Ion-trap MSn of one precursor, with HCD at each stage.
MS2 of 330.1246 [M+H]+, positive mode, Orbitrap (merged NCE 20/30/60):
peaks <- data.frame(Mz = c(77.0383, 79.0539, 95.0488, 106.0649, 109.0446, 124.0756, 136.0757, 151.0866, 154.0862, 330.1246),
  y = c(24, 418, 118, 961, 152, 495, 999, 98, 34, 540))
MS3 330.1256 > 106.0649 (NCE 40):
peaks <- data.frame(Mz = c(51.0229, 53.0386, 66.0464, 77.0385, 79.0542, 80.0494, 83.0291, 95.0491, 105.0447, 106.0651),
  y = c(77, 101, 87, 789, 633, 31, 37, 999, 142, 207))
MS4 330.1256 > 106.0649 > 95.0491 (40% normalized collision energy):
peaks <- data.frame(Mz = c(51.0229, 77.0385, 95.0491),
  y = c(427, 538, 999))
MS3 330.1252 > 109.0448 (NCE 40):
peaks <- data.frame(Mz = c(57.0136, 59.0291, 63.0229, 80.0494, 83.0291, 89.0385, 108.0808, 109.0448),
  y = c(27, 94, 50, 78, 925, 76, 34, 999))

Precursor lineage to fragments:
C17H17FN3O3+ -(C10H9FN2O3)-> C7H8N+
C17H17FN3O3+ -(C10H11N3O3)-> C7H6F+
Q: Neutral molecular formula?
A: C17H16FN3O3
Q: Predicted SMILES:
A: COc1ccc(C)nc1Cn1c(Cc2ccc(F)cc2)noc1=O
